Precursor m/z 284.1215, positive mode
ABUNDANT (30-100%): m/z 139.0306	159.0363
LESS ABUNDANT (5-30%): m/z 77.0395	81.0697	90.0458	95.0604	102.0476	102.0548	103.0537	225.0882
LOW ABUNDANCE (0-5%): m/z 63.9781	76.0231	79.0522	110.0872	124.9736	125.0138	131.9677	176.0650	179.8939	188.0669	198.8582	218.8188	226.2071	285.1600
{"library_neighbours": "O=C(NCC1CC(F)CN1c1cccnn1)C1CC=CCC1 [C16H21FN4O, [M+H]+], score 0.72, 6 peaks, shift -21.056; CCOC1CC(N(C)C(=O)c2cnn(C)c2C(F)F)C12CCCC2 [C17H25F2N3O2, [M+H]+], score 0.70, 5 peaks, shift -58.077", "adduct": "[M+H-NH3]+", "candidate_formulas": "C13H18F2N4O2 (+3.3 ppm), C18H21ClN2 (+4.8 ppm), C10H25ClN4O2S (+7.0 ppm), C16H17FN4O (+7.1 ppm); 29 CHNOPSFCl formulas within 10 ppm", "formula": "C13H18F2N4O2", "smiles": "FC(F)c1cc(C(=O)NCC2(C(N)=O)CCCC2)nn1C", "instrument": "Bruker timsTOF Pro 2", "collision_energy": "20/40/60 eV combined"}
